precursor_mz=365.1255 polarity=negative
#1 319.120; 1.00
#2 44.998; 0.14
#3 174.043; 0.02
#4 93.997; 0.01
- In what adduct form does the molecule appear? [M+HCOO]-
- Candidate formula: C18H16N4O2
- Assigned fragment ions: 319.120 C18H15N4O2-
- What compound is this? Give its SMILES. Cn1c(CNC(=O)Cc2noc3ccccc23)nc2ccccc21
- Instrument: Orbitrap ID-X
- Collision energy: NCE 15
